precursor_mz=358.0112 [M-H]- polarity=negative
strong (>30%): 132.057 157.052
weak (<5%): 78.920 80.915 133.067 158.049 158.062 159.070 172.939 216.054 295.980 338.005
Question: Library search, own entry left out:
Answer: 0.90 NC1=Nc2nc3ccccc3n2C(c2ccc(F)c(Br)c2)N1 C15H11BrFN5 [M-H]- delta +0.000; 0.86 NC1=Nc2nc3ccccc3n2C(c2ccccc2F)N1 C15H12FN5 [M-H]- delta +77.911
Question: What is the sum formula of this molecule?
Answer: C15H11BrFN5
Question: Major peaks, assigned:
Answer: 157.052 C8H5N4-; 78.920 Br-
Question: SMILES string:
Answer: NC1=Nc2nc3ccccc3n2C(c2ccc(Br)cc2F)N1
Question: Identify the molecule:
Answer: 13-(4-bromo-2-fluorophenyl)-1,8,10,12-tetraazatricyclo[7.4.0.0,2,7]trideca-2,4,6,8,10-pentaen-11-amine
Question: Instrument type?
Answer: Bruker timsTOF Pro 2
Question: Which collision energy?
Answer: 40 eV
Question: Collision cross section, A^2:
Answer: 171.4
